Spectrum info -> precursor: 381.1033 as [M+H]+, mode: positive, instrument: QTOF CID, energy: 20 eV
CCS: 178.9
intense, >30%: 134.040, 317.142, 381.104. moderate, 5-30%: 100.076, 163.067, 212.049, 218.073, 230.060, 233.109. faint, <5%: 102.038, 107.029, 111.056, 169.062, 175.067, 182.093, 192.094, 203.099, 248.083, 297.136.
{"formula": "C16H17FN4O4S", "smiles": "c1(C#N)cc(F)ccc1CS(=O)(=O)N1CC(C)OC(c2nc(C)no2)C1"}
